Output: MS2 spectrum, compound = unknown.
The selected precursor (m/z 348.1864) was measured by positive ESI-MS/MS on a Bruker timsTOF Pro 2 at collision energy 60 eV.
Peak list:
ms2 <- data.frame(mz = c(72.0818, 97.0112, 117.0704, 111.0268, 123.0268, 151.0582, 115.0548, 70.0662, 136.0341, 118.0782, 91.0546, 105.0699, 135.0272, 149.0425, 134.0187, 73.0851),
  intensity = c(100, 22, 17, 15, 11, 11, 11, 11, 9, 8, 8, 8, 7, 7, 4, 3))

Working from [M+H]+: M = 348.1864 - 1.0073 = 347.1791 Da.
Formula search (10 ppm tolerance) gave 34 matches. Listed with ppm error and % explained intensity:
C14H26FN5O2S 0.0 ppm, 94%
C15H30N3O2PS -1.5 ppm, 94%
C17H25N5OS +3.3 ppm, 99%
C17H25N5OS (+3.3 ppm, RDBE 8) gives the best fit to the product ions.
The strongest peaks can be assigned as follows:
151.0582 C9H11S+, loss of C8H15N5O
123.0268 C7H7S+, loss of C10H19N5O
111.0268 C6H7S+, loss of C11H19N5O
97.0112 C5H5S+, loss of C12H21N5O
72.0818 C4H10N+, loss of C13H16N4OS
For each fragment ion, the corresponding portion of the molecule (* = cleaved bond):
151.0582 *CCc1sccc1C(*)CC
123.0268 *c1sccc1C(*)CC
111.0268 *CCc1sccc1*
97.0112 *Cc1sccc1*
Structure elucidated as CCC1c2ccsc2CCN1C(=O)Nc1ccn(CCN(C)C)n1; its formula is C17H25N5OS.
Exact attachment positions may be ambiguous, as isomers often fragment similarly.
